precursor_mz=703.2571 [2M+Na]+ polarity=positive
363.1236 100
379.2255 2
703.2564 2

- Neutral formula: C18H17FN4O2
- Which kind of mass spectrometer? Bruker timsTOF Pro 2
- Which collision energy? 20/40/60 eV combined
- CCS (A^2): 269.0
